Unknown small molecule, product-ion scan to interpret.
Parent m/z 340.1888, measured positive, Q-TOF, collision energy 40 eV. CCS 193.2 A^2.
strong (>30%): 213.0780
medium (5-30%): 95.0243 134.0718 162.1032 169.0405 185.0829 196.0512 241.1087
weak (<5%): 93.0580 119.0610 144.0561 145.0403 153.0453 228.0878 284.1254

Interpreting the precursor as [M+H]+ gives M = 340.1888 - 1.0073, i.e. 339.1815 Da.
Mass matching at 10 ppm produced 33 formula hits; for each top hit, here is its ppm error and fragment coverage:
C17H21N7O +2.3 ppm, 100%
C12H21F4N7 +6.1 ppm, 82%
C16H25N3O5 +6.2 ppm, 82%
Best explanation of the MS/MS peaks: C17H21N7O (+2.3 ppm, RDBE 11).
Taking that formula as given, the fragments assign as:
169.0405 C10H5N2O+, loss of C7H17N5
134.0718 C7H8N3+, loss of C10H14N4O
119.0610 C7H7N2+, loss of C10H15N5O
95.0243 C4H3N2O+, loss of C13H19N5
The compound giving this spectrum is 1-tert-butyl-N-[3-(1-ethyl-1H-1,2,3,4-tetrazol-5-yl)phenyl]-1H-pyrazole-4-carboxamide, C17H21N7O, SMILES n1nnc(-c2cccc(NC(=O)c3cnn(C(C)(C)C)c3)c2)n1CC.
